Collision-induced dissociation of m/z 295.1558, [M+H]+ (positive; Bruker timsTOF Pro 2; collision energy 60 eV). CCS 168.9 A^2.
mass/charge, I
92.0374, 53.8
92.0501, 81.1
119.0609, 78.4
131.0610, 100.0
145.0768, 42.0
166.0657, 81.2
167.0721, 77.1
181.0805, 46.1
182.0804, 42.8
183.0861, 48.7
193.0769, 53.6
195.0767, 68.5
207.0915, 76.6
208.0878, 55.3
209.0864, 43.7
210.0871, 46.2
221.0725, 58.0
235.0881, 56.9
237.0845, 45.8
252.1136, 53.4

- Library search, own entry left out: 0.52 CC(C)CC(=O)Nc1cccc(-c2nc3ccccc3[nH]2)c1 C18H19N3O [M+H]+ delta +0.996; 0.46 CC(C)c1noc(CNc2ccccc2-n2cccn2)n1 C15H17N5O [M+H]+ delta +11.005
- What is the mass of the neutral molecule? 294.1481
- Candidate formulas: C17H18N4O (+1.6 ppm), C14H19FN4O2 (-2.3 ppm), C11H20F2N4O3 (-6.2 ppm), C12H24FN2O3P (-7.9 ppm), C10H23N4O4P (+9.6 ppm); 21 CHNOPSFCl formulas within 10 ppm
- Formula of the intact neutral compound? C17H18N4O
- Identify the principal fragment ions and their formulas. 252.1136 C15H14N3O+, 235.0881 C15H11N2O+, 221.0725 C14H9N2O+, 208.0878 C13H10N3+, 131.0610 C8H7N2+, 119.0609 C7H7N2+, 92.0501 C6H6N+, 92.0374 C5H4N2+
- Annotation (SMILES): c1ccc2c(c1)N(C)CCN2C(=O)c1cncnc1C1CC1
